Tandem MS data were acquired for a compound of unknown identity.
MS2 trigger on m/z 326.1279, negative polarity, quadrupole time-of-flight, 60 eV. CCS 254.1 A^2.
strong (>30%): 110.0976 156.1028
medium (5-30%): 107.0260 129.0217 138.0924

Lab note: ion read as [M-H]-, so M = 326.1279 + 1.0073 = 327.1352 Da.
42 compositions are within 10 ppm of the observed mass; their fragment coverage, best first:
C15H22ClN3O3 +0.6 ppm, 100%
C10H19F2N5O5 -0.8 ppm, 100%
C14H22N3O4P +1.2 ppm, 100%
C13H18FN5O4 +2.7 ppm, 100%
C16H17N5O3 +6.2 ppm, 100%
Tie-break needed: C15H22ClN3O3 = C16H17N5O3 on fragment coverage. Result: C15H22ClN3O3 (+0.6 ppm, RDBE 6).
Annotated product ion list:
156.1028 C8H14NO2-, loss of C7H7ClN2O
138.0924 C8H12NO-, loss of C7H9ClN2O2
129.0217 C5H6ClN2-, loss of C10H15NO3
110.0976 C7H12N-, loss of C8H9ClN2O3
Fragments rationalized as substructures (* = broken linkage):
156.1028 *N1CCCCC1CCC(=O)O
129.0217 *n1nc(C)c(Cl)c1C
110.0976 *CCC1CCCCN1*
These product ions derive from OC(=O)CCC1CCCCN1C(=O)Cn1nc(C)c(Cl)c1C, molecular formula C15H22ClN3O3.
